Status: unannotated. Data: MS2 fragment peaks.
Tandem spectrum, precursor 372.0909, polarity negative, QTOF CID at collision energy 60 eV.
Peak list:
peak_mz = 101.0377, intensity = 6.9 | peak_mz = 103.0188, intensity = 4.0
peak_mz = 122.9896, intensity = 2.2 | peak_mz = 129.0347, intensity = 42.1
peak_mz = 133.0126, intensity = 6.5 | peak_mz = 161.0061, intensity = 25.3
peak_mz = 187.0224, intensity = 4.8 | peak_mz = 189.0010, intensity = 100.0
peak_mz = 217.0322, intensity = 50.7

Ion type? [M-H]-
Mass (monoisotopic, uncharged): 373.0984
Determine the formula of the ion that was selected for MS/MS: C19H18NO5S-
Major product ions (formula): 217.0322 C12H9O2S-, 189.0010 C10H5O2S-, 187.0224 C11H7OS-, 161.0061 C9H5OS-, 101.0377 C8H5-
Calculated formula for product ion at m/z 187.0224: C11H7OS-
Mass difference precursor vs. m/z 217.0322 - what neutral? C7H9NO3
Candidate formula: C19H19NO5S
Rings/DBs: 11
Anyone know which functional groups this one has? carboxylic acid, amide, benzene ring, pyrrolidine, thiophene
Top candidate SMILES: CC1(C(=O)O)CCN(C(=O)c2ccc(-c3ccc4c(c3)OCCO4)s2)C1
